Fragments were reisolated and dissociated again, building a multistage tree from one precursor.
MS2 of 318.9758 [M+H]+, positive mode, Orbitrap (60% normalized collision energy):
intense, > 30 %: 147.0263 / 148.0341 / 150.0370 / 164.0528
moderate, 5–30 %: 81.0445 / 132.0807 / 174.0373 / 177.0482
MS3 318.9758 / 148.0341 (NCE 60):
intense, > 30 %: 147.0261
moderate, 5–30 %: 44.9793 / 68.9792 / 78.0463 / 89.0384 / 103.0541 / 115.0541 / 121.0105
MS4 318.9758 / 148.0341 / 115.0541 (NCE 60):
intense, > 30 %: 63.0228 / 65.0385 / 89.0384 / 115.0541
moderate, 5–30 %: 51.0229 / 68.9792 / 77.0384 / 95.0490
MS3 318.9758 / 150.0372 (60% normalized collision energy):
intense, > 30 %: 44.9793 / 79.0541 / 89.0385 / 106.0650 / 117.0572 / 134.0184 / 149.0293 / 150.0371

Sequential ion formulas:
C10H12IN2S+, minus CH4IN2 gives C9H8S+, minus HS gives C9H7+
C10H12IN2S+, minus C2H4IN gives C8H8NS+
Which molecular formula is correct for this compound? C10H11IN2S
Structure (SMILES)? Cc1sc(C)c(C2C=CNC=N2)c1I
